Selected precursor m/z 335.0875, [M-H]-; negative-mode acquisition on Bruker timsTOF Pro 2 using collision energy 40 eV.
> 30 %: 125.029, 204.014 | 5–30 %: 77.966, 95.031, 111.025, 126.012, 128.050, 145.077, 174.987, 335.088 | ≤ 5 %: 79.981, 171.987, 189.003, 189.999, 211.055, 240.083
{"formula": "C16H17FN2O3S", "smiles": "COc1ccc(F)cc1S(=O)(=O)NC1Cc2ccccc2C1N"}
